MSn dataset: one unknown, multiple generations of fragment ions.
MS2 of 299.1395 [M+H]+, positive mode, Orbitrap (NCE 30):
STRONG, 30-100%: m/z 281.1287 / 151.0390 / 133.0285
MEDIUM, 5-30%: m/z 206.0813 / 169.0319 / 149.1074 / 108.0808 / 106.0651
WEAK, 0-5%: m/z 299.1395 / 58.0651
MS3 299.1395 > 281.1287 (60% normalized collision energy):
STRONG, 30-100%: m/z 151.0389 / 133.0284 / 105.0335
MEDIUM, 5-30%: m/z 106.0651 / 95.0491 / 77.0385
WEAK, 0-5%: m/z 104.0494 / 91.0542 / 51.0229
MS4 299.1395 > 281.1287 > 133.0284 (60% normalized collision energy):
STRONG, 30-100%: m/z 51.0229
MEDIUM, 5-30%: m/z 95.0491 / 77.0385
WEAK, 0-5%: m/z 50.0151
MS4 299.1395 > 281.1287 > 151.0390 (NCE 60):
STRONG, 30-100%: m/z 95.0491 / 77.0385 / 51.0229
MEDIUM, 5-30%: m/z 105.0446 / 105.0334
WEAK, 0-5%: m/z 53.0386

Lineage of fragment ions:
C17H19N2O3+ -(H2O)-> C17H17N2O2+ -(C9H12N2)-> C8H5O2+
formula	C17H18N2O3
smiles	c1ncccc1CCN1CCOc2c(cccc2C(=O)O)C1
